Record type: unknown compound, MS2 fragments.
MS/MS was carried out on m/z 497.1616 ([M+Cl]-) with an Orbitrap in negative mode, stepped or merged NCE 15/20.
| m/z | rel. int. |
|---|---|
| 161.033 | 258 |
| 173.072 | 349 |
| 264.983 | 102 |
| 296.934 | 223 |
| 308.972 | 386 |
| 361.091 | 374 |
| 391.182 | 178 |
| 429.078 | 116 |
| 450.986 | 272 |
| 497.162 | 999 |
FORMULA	C25H26F4N2O2
GROUPS	alcohol; aniline nitrogen; benzene ring; pyridine; trifluoromethyl; aryl fluoride
NAME	Mapracorat
SMILES	Cc1ccc2c(NCC(O)(CC(C)(C)c3cc(F)cc4c3OCC4)C(F)(F)F)cccc2n1
